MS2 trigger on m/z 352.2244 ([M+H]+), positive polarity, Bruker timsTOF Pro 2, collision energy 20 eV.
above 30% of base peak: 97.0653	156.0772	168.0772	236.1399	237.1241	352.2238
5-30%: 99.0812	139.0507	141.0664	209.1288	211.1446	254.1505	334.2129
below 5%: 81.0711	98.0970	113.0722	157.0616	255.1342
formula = C18H29N3O4
smiles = Cc1nn(C)c(OCC2CCCCO2)c1C(=O)NCCC1(O)CCC1
